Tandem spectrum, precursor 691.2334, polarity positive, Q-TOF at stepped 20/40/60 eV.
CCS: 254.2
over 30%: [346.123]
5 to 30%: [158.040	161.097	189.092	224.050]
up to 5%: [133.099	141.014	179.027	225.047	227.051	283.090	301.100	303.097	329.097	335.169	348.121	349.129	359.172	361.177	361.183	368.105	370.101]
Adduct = [2M+H]+
Formula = C17H19N3O3S
Fragments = 161.097 C11H13O+
Name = N-[4-(carbamoylmethyl)-1,3-thiazol-2-yl]-2-[5-(2-methylcyclopropyl)furan-2-yl]cyclopropane-1-carboxamide
Smiles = CC1CC1c1ccc(C2CC2C(=O)Nc2nc(CC(N)=O)cs2)o1
